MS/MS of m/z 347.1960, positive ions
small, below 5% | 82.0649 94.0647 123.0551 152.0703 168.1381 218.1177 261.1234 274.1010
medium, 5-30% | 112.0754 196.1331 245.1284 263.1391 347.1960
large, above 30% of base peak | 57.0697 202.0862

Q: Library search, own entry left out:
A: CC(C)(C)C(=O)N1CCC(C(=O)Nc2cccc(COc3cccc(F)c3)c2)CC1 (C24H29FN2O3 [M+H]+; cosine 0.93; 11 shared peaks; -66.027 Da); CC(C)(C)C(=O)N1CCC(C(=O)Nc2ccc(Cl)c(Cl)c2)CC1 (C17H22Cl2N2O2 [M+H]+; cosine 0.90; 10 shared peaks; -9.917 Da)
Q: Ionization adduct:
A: [M+H]+
Q: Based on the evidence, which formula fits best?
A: C19H26N2O4
Q: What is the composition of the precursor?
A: C19H27N2O4+
Q: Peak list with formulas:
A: 202.0862 C12H12NO2+; 112.0754 C6H10NO+; 57.0697 C4H9+
Q: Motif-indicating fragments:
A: 57.0697 = butyl cation
Q: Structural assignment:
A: CC(C)(C)C(=O)N1CCC(C(=O)Nc2ccc3c(c2)OCCO3)CC1
Q: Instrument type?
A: Orbitrap ID-X
Q: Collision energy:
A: NCE 30
